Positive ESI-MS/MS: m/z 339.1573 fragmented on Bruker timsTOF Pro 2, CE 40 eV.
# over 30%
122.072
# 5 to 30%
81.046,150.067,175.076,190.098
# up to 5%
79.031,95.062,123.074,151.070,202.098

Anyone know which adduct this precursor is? [M+H]+. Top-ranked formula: C17H18N6O2. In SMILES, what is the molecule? COc1ccccc1-c1cc(NC(=O)CN(C)c2cnccn2)[nH]n1.
